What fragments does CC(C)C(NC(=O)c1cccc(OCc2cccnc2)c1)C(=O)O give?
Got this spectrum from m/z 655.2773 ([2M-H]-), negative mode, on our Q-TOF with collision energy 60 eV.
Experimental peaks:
105.034:13.2
176.108:25.3
184.076:11.0
190.087:100.0
204.103:73.3
283.145:43.6
327.135:62.8
Ion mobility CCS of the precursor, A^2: 249.8
